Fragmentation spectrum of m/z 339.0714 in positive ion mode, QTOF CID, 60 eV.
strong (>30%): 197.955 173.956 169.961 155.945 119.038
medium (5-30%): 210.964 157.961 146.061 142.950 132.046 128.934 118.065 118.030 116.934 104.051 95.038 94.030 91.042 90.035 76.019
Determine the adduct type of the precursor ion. [M+H]+
Identify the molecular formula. C15H19BrN2O2
Structure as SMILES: CC(C(=O)N1CCC(Oc2cncc(Br)c2)C1)C1CC1
